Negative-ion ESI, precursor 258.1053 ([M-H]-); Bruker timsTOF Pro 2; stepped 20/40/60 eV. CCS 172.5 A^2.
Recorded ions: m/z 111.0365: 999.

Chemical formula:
C14H14FN3O
Annotated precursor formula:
C14H13FN3O-
SMILES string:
CC(NC(=O)Nc1ccncc1F)c1ccccc1
Name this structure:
3-(3-fluoropyridin-4-yl)-1-[(1R)-1-phenylethyl]urea
